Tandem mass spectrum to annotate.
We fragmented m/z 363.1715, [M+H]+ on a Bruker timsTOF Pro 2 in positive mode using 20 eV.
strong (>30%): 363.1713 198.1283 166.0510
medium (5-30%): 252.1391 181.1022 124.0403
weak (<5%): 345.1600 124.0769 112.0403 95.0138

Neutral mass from [M+H]+: 363.1715 - 1.0073 = 362.1642 Da.
A 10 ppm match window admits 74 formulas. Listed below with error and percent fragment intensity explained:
C19H23FN2O4 +0.1 ppm, 100%
C12H23FN8O2S -1.8 ppm, 100%
C22H22N2O3 +3.3 ppm, 100%
C12H20F2N8O3 +4.4 ppm, 100%
Tied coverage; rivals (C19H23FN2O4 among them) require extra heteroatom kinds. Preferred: C22H22N2O3, +3.3 ppm, RDBE 13.
Top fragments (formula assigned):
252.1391 C17H18NO+, loss of C5H5NO2
198.1283 C14H16N+, loss of C8H7NO3
181.1022 C14H13+, loss of C8H10N2O3
166.0510 C8H8NO3+, loss of C14H15N
124.0403 C6H6NO2+, loss of C16H17NO
Assign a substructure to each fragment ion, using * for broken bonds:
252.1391 *CCC(=O)N1CCCC1c1cccc2ccccc12
198.1283 *N1CCCC1c1cccc2ccccc12
181.1022 *CCCC(*)c1cccc2ccccc12
166.0510 *C(=O)CCNC(=O)c1ccco1
Output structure O=C(NCCC(=O)N1CCCC1c1cccc2ccccc12)c1ccco1, formula C22H22N2O3.
